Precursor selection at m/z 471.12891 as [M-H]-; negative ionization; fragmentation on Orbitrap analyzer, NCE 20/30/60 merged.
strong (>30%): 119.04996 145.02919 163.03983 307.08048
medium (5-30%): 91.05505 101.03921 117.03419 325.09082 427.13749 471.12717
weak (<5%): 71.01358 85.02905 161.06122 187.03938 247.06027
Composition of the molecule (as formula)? C24H24O10. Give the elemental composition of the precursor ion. C24H23O10-. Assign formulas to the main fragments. 307.08048 C15H15O7-, 163.03983 C9H7O3-, 145.02919 C9H5O2-, 119.04996 C8H7O-, 117.03419 C8H5O-. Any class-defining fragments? 163.03983 = coumarate. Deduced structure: O=C(C=Cc1ccc(O)cc1)OCC1OC(OC(=Cc2ccccc2)C(=O)O)C(O)C(O)C1O.
